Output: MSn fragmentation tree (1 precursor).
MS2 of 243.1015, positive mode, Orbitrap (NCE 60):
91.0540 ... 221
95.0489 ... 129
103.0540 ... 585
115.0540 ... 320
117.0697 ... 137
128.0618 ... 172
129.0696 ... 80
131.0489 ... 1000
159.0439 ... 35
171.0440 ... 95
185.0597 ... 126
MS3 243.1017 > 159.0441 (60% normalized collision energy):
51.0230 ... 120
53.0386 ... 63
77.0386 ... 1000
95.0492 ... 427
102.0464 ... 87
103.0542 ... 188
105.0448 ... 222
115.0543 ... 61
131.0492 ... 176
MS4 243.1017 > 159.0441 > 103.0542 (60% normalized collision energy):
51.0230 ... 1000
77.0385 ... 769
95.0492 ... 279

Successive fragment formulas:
C15H15O3+ -(C5H8O)-> C10H7O2+ -(C2O2)-> C8H7+
Adduct	[M+H-H2O]+
Formula	C15H16O4
Np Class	Shikimates and Phenylpropanoids; Coumarins
Name	Auraptenol
Smiles	C=C(C)C(O)Cc1c(OC)ccc2ccc(=O)oc12
Reported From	Murraya paniculata, Cnidium monnieri, among others
